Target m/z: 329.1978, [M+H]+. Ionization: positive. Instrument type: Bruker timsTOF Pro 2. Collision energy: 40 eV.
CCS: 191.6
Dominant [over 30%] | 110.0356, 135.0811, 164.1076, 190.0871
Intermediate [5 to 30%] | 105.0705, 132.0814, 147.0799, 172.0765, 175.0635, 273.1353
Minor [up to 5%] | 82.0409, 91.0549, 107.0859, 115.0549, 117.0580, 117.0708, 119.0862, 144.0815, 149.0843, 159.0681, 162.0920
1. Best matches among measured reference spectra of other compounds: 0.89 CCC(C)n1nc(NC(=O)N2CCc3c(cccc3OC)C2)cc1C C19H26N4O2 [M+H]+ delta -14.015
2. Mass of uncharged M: 328.1899
3. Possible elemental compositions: C18H24N4O2 (+1.8 ppm), C14H29FO7 (+2.4 ppm), C10H28N6O4S (+3.8 ppm); 29 CHNOPSFCl formulas within 10 ppm
4. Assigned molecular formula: C18H24N4O2
5. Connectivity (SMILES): COc1cccc2c1CCN(C(=O)Nc1cnn(C(C)(C)C)c1)C2
6. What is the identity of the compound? N-(1-tert-butyl-1H-pyrazol-4-yl)-5-methoxy-1,2,3,4-tetrahydroisoquinoline-2-carboxamide
